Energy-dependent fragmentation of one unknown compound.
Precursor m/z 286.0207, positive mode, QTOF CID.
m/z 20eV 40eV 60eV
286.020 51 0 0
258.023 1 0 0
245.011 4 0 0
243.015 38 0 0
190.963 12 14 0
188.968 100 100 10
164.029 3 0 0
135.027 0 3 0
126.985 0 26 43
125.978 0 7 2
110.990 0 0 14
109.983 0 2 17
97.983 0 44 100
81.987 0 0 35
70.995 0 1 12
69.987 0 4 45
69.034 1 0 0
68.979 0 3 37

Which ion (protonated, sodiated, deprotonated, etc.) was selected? [M+H-H2O]+. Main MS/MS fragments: 243.015 C10H11O3S2+; 188.968 C6H5O3S2+; 110.990 C5H3OS+; 109.983 C5H2OS+; 81.987 C4H2S+. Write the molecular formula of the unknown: C11H13NO5S2. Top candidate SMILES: CS(=O)(=O)c1ccc(C(=O)NCC2(C(=O)O)CC2)s1.
